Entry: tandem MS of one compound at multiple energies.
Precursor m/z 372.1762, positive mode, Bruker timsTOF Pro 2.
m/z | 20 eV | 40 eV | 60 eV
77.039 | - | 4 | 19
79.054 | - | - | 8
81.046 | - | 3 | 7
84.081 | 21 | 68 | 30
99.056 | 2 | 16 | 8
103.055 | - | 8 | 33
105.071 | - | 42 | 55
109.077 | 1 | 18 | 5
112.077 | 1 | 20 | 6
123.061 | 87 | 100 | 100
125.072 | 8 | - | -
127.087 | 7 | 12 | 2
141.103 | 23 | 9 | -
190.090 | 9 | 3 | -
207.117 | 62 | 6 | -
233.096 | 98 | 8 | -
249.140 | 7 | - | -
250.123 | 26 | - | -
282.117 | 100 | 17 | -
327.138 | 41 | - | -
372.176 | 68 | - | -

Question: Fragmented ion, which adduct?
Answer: [M+H]+
Question: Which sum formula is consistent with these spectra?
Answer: C17H26FN3O3S
Question: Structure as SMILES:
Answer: CCCS(=O)(=O)NC1CCN(C(=O)NCc2ccc(C)c(F)c2)CC1
